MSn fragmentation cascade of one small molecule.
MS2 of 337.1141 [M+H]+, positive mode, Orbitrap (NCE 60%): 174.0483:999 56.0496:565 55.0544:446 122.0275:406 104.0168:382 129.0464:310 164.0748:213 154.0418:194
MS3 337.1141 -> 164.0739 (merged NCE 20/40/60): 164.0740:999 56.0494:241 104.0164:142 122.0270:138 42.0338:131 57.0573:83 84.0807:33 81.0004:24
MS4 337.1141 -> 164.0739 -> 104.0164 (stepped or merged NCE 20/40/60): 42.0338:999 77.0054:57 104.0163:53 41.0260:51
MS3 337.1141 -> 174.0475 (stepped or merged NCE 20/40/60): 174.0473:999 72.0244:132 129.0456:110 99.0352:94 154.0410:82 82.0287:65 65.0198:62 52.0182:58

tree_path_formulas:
C12H19F2N4O3S+ -(C6H5F2N3O)-> C6H14NO2S+ -(C3H8O)-> C3H6NOS+
C12H19F2N4O3S+ -(C6H13NO2S)-> C6H6F2N3O+
1. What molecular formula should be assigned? C12H18F2N4O3S
2. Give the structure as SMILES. CC1CCN(C(=O)Nc2cnn(CC(F)F)c2)CCS1(=O)=O
